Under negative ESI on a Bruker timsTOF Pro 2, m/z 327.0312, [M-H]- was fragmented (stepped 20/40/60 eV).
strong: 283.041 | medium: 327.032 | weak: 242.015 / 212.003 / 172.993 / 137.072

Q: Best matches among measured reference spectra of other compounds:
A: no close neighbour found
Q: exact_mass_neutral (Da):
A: 328.0381
Q: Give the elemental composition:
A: C14H14Cl2N2O3
Q: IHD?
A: 8
Q: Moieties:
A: carboxylic acid; tertiary amine; benzene ring; aryl chloride
Q: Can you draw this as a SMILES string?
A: CC(c1ccc(Cl)c(Cl)c1)N(C)Cc1nc(C(=O)O)co1
